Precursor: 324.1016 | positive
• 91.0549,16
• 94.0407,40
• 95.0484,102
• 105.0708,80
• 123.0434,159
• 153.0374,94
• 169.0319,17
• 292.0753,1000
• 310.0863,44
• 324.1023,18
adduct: [M+H]+
candidate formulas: C14H17N3O4S (+1.1 ppm), C12H22NO5PS (-4.0 ppm), C7H20ClFN5O4P (+5.5 ppm); 63 CHNOPSFCl formulas within 10 ppm
formula: C14H17N3O4S
groups: ester; methoxy; sulfonamide; benzene ring; pyrazole
smiles: COC(=O)c1cc(NS(=O)(=O)c2ccc(C)c(C)c2)n(C)n1
instrument: Bruker timsTOF Pro 2
collision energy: stepped 20/40/60 eV
ccs: 175.4
